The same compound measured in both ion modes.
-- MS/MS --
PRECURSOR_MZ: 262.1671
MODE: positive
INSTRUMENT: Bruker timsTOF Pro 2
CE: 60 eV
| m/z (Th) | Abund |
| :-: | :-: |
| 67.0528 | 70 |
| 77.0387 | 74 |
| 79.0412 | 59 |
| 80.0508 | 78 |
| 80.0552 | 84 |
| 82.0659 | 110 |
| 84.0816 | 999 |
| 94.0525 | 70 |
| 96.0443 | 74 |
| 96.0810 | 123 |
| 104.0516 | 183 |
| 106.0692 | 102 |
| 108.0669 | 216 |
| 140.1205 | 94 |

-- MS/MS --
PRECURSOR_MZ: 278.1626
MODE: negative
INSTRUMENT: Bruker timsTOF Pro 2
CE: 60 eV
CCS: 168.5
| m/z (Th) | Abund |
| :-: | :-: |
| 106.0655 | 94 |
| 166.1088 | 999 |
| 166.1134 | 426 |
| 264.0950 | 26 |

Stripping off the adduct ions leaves 279.1704 from 262.1671 as [M+H-H2O]+; 279.1699 from 278.1626 as [M-H]-.
- Anyone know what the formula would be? C13H21N5O2
- Annotate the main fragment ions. from the [M-H]- precursor, 166.1088 C7H12N5-; 106.0655 C7H8N-
- Name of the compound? 2-(1-hydroxycyclobutyl)-1-{2-[(2H-1,2,3,4-tetrazol-5-yl)methyl]piperidin-1-yl}ethan-1-one
- Putative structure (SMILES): O=C(CC1(O)CCC1)N1CCCCC1Cc1nn[nH]n1
